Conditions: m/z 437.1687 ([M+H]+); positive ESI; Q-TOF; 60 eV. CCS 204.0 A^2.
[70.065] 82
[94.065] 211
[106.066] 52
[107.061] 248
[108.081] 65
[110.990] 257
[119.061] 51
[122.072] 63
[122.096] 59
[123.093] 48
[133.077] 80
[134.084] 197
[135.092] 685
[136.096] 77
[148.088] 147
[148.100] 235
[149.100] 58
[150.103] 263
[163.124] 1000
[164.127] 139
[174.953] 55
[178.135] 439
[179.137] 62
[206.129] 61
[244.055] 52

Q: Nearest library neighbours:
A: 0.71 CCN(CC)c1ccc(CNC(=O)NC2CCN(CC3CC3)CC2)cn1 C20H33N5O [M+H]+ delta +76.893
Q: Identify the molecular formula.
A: C20H28N4O3S2
Q: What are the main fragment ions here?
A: 178.135 C10H16N3+; 163.124 C10H15N2+; 150.103 C8H12N3+; 148.100 C9H12N2+; 135.092 C8H11N2+; 110.990 C5H3OS+; 107.061 C6H7N2+; 94.065 C6H8N+
Q: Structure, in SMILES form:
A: CCN(CC)c1ccc(CNC(=O)c2sccc2S(=O)(=O)N2CCCCC2)cn1
